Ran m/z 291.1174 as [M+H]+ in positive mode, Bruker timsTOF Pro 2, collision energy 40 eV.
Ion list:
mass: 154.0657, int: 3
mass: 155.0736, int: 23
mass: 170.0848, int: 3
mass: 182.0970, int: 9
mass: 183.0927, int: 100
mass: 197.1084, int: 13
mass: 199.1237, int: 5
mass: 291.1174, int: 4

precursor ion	C15H19N2O2S+
formula	C15H18N2O2S
rdbe	8
groups	sulfonamide, benzene ring, pyridine
smiles	CCS(=O)(=O)NC(C)c1ccc(-c2cccnc2)cc1
